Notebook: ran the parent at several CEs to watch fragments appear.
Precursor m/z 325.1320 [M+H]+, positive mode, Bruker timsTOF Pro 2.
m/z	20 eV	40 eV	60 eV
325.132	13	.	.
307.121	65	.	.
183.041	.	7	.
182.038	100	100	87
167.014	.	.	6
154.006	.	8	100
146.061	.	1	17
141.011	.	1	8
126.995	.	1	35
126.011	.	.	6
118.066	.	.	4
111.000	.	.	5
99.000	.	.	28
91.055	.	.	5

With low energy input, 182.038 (C9H9ClNO+) is the prominent product ion; with high energy input, 154.006 (C7H5ClNO+) is.
1. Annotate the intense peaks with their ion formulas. 307.121 C16H20ClN2O2+; 182.038 C9H9ClNO+; 154.006 C7H5ClNO+; 146.061 C9H8NO+; 126.995 C6H4ClO+; 99.000 C5H4Cl+
2. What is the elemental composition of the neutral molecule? C16H21ClN2O3
3. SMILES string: CN(CC1(CO)CC1)C(=O)CN1CCOc2ccc(Cl)cc21
4. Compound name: 2-(6-chloro-3,4-dihydro-2H-1,4-benzoxazin-4-yl)-N-{[1-(hydroxymethyl)cyclopropyl]methyl}-N-methylacetamide
